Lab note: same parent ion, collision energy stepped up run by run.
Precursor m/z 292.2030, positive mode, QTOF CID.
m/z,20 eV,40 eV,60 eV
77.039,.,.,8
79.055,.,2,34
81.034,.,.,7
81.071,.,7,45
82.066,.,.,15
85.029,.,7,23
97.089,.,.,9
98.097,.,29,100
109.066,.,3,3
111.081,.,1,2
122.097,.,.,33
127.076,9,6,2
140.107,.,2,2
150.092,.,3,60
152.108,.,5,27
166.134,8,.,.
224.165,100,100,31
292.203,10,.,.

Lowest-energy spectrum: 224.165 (C13H22NO2+) on top. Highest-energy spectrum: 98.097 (C6H12N+) on top.
1. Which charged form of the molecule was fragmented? [M+H]+
2. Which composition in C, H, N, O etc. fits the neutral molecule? C16H25N3O2
3. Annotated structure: O=C(CCC1CCCO1)N1CCCCC1Cn1cccn1
4. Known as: 3-(oxolan-2-yl)-1-{2-[(1H-pyrazol-1-yl)methyl]piperidin-1-yl}propan-1-one
